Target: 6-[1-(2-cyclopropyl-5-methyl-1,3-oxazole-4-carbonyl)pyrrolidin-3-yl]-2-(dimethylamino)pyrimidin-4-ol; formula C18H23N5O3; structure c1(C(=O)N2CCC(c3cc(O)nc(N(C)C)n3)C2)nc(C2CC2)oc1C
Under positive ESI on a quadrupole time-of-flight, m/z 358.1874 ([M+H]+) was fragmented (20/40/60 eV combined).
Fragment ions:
x <- c(80.0492, 108.0445, 109.0763, 122.0604, 150.0555, 152.0824, 180.1135, 192.1133, 209.1397, 235.1188, 340.1772, 358.1886)
i <- c(21, 16, 6, 11, 75, 6, 6, 8, 3, 5, 3, 100)
CCS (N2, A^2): 187.3
